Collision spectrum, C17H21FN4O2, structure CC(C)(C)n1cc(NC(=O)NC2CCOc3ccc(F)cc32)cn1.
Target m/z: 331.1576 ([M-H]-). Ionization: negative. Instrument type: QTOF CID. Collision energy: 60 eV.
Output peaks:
strong (>30%): 91.019 111.024
medium (5-30%): 81.032 91.021 111.030 136.022
CCS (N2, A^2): 189.6
